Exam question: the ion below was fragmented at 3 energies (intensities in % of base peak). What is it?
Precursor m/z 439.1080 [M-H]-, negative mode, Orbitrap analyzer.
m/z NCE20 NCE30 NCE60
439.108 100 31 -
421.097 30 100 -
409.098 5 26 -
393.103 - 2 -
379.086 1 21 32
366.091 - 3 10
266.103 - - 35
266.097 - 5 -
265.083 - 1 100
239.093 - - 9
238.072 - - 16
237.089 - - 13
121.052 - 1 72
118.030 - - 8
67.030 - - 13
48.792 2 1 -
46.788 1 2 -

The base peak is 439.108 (C21H17ClFN6O2-) when the collision energy is low and 265.083 (C13H9N6O-) when it is high.
What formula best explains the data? C21H18ClFN6O2. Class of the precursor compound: Pyrimidines and pyrimidine derivatives. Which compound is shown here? Ravoxertinib. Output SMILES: Cn1nccc1Nc1nccc(-c2ccn(C(CO)c3ccc(Cl)c(F)c3)c(=O)c2)n1.
